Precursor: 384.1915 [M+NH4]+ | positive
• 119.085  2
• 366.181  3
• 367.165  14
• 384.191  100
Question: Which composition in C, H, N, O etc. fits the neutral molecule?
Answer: C21H22N2O4
Question: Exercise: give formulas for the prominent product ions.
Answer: 367.165 C21H23N2O4+
Question: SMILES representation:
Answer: CCOc1ccc2oc(C)c(C(=O)Nc3ccc(N(C)C(C)=O)cc3)c2c1
Question: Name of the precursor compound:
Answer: 5-ETHOXY-2-METHYL-N-[4-(N-METHYLACETAMIDO)PHENYL]-1-BENZOFURAN-3-CARBOXAMIDE
Question: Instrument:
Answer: Orbitrap ID-X
Question: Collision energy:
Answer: NCE 20
